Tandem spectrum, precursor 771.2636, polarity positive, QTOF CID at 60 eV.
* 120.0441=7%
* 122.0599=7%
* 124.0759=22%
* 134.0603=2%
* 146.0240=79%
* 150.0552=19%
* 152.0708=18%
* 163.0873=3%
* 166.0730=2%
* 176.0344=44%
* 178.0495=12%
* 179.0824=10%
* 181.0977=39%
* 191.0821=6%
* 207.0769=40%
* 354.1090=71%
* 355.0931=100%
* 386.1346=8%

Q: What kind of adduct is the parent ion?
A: [2M+H]+
Q: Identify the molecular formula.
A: C19H19N3O6
Q: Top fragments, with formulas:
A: 355.0931 C18H15N2O6+, 354.1090 C18H16N3O5+, 146.0240 C8H4NO2+
Q: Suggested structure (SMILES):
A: CNC(=O)c1ccc(OC)c(NC(=O)C(=O)Nc2ccc(C(=O)OC)cc2)c1
